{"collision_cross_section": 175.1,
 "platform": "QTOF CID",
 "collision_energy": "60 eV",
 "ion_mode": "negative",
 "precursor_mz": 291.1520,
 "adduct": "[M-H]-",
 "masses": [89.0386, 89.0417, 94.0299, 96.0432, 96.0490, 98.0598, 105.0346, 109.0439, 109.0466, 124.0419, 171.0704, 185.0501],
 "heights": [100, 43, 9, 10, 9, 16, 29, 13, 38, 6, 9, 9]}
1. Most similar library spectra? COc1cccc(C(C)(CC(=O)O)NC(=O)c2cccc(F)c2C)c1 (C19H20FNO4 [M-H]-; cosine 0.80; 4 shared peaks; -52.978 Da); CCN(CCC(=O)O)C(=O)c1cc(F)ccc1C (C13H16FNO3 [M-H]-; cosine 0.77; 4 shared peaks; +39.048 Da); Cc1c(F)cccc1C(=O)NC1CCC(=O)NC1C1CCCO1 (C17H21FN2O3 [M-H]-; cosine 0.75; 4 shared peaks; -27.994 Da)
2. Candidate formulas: C16H21FN2O2 (+2.0 ppm), C13H22F2N2O3 (-2.0 ppm), C14H26FO3P (-3.7 ppm), C16H24N2OS (-5.7 ppm), C11H21F5N2O (+6.4 ppm); 14 CHNOPSFCl formulas within 10 ppm
3. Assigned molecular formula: C16H21FN2O2
4. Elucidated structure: CCC(NC(=O)C1CCCC(=O)N1)c1ccc(C)c(F)c1
5. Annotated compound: (2R)-N-[(1R)-1-(3-fluoro-4-methylphenyl)propyl]-6-oxopiperidine-2-carboxamide
